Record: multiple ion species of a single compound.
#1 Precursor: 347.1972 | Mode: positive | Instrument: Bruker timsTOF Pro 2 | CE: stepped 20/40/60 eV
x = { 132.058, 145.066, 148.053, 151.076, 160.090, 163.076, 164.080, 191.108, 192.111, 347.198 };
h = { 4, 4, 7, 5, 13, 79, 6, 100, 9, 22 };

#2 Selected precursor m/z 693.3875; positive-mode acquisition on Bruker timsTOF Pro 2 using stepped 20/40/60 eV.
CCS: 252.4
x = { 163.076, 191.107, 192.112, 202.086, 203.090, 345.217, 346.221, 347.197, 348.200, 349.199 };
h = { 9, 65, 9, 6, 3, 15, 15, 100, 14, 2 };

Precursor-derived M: 346.1899 from 347.1972 as [M+H]+, 346.1901 from 693.3875 as [2M+H]+.
Formula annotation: C19H26N2O4. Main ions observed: from the [M+H]+ precursor, 191.108 C12H15O2+, 163.076 C10H11O2+, 160.090 C11H12O+, 151.076 C9H11O2+, 148.053 C9H8O2+. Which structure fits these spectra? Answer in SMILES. O(C)c1cc(C2(C(=O)NC3CCC(=O)NC3C)CCC2)ccc1OC.
